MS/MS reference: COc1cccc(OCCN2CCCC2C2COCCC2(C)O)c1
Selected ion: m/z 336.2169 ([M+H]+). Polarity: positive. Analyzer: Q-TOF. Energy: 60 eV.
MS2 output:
68.050 : 0.119 [C4H6N+] | 69.058 : 0.079 [C4H7N+]
70.066 : 0.081 [C4H8N+] | 77.039 : 0.265 [C6H5+]
79.055 : 0.170 [C6H7+] | 81.070 : 0.138 [C6H9+]
82.066 : 0.273 [C5H8N+] | 91.055 : 0.303 [C7H7+]
93.070 : 0.082 [C7H9+] | 96.081 : 1.000 [C6H10N+]
97.088 : 0.409 [C6H11N+] | 103.054 : 0.081 [C8H7+]
107.050 : 0.090 [C7H7O+] | 108.057 : 0.152 [C7H8O+]
123.081 : 0.155 [C8H11O+] | 133.065 : 0.085 [C9H9O+]
136.052 : 0.083 [C8H8O2+] | 137.060 : 0.161 [C8H9O2+]
151.076 : 0.288 [C9H11O2+] | 220.133 : 0.154 [C13H18NO2+]
CCS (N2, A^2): 180.5
